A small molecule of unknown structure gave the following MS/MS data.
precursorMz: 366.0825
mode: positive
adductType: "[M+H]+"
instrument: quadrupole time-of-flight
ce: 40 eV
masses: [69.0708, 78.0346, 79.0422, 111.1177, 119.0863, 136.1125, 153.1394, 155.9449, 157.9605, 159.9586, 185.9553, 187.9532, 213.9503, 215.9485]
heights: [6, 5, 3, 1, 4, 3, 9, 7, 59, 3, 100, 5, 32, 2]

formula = C16H20BrN3O2
smiles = CC1CC(C)CC(c2noc(Cn3cc(Br)ccc3=O)n2)C1
